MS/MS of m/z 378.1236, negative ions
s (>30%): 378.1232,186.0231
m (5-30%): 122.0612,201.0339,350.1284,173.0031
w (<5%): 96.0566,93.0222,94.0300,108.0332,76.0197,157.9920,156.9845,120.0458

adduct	[M-H]-
neutral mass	379.1314
formula	C16H21N5O4S
neutral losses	CO (carbon monoxide) to 350.1284
smiles	CCOc1ccc(S(=O)(=O)NC2CCCN(c3ccnn3C)C2=O)cn1
instrument	Bruker timsTOF Pro 2
collision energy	stepped 20/40/60 eV
ccs	190.5
